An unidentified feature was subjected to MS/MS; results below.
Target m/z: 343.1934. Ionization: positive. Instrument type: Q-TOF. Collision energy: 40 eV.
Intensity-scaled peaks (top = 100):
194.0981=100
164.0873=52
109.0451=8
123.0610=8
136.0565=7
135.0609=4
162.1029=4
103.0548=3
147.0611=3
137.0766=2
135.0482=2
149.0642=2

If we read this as [M+H]+, the neutral should be 343.1934 - 1.0073 = 342.1861 Da.
Elemental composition C19H23FN4O (+1.6 ppm, RDBE 10), picked from 43 formulas within 10 ppm.
Fragment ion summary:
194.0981 C11H13FNO+, loss of C8H11N3
164.0873 C10H11FN+, loss of C9H13N3O
162.1029 C9H12N3+, loss of C10H12FNO
136.0565 C8H7FN+, loss of C11H17N3O
135.0609 C9H8F+, loss of C10H16N4O
123.0610 C8H8F+, loss of C11H16N4O
109.0451 C7H6F+, loss of C12H18N4O; fluorobenzyl
So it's Fc1cccc(C2CN(Cc3nnc(C4CC4)n3C3CC3)CCO2)c1, which fits C19H23FN4O.
